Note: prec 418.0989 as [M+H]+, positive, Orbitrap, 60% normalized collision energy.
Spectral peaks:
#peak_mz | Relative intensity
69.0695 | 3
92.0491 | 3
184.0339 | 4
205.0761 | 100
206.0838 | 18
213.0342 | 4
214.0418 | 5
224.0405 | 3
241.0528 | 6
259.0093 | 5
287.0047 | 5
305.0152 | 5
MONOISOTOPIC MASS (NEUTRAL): 417.0914. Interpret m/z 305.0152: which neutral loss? C6H11NO. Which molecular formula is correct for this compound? C20H20ClN3O3S. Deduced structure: O=C(CN1N=C(c2ccccc2)c2cc(Cl)ccc2S1(=O)=O)NC1CCCC1.
